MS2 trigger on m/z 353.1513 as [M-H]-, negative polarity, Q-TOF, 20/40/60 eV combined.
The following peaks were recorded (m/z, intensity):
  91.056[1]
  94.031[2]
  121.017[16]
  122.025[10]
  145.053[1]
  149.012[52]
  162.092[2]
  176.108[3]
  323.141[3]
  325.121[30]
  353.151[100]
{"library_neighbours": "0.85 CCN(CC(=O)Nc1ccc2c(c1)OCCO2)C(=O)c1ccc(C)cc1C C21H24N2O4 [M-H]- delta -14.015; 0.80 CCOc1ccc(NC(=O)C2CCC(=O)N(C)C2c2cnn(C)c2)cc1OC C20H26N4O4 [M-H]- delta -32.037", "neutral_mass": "354.1580", "candidate_formulas": "C14H28Cl2N4O2 (-1.0 ppm), C20H22N2O4 (+1.7 ppm), C15H23ClN6O2 (+4.2 ppm), C15H28FO6P (-6.1 ppm), C12H23FN4O7 (+9.9 ppm); 67 CHNOPSFCl formulas within 10 ppm", "formula": "C20H22N2O4", "neutral_losses": "C2H4 (ethylene) to 325.121", "smiles": "CCN(CC(=O)Nc1ccc2c(c1)OCCO2)C(=O)c1cccc(C)c1"}
